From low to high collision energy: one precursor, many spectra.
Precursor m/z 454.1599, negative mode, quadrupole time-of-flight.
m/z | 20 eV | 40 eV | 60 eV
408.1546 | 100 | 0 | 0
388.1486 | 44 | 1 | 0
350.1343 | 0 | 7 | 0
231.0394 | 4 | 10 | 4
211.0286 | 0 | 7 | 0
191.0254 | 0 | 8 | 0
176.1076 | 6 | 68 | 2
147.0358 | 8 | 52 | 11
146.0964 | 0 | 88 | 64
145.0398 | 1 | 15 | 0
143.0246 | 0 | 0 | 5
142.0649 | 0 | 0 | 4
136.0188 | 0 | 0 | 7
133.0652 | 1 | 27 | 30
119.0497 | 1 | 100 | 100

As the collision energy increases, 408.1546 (C20H21F3N3O3-) gives way to 119.0497 (C8H7O-) as the dominant ion.
1. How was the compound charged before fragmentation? [M+HCOO]-
2. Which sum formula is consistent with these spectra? C20H22F3N3O3
3. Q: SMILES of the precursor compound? CC1(c2ccccc2)CN(C(=O)NCc2cccnc2OCC(F)(F)F)CCO1
